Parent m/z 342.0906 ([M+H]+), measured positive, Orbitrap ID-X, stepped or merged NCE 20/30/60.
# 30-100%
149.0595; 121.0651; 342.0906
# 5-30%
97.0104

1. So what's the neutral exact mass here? 341.0834
2. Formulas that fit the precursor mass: C8H19Cl2F2N5O3 (+0.1 ppm), C17H15N3O3S (-0.3 ppm), C15H17F2N3S2 (+0.4 ppm); 43 CHNOPSFCl formulas within 5 ppm
3. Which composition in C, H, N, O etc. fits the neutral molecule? C17H15N3O3S
4. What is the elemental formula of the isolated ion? C17H16N3O3S+
5. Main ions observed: 149.0595 C9H9O2+, 121.0651 C8H9O+
6. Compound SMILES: O=C(OC)c1ccc(CSc2nc(=O)n3cccc(C)c3n2)cc1
